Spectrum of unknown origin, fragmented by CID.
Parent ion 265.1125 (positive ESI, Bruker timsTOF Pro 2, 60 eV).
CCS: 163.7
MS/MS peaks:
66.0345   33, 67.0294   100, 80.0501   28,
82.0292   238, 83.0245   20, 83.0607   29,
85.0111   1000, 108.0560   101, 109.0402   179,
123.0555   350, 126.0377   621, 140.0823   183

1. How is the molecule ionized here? [M+H]+
2. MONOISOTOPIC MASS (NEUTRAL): 264.1045
3. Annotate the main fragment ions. 140.0823 C6H10N3O+, 126.0377 C6H8NS+, 123.0555 C6H7N2O+, 109.0402 C5H5N2O+, 108.0560 C5H6N3+
4. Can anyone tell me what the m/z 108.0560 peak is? C5H6N3+
5. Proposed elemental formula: C12H16N4OS
6. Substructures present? methoxy; aniline nitrogen; thiazole; pyrimidine
7. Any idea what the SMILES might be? c1(C)cc(NCc2sc(C)nc2C)nc(OC)n1
